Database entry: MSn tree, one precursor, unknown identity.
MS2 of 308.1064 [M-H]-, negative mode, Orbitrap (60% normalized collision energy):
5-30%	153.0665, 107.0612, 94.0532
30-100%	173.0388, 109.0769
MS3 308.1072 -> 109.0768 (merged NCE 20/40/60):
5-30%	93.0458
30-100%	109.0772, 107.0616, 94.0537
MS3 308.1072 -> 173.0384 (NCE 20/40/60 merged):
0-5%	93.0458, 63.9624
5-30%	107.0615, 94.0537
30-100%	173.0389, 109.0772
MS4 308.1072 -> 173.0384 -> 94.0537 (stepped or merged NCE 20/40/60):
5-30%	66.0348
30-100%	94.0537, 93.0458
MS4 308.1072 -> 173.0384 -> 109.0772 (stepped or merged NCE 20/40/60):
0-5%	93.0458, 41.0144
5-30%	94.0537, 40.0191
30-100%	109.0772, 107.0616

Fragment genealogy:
C14H18N3O3S- -(C8H9NO3S)-> C6H9N2-
C14H18N3O3S- -(C8H9NO)-> C6H9N2O2S- -(CH3O2S)-> C5H6N2-
C14H18N3O3S- -(C8H9NO)-> C6H9N2O2S- -(O2S)-> C6H9N2-
Question: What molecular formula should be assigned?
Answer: C14H19N3O3S
Question: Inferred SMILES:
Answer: CCc1ccc(O)c(NS(=O)(=O)c2c(C)nn(C)c2C)c1
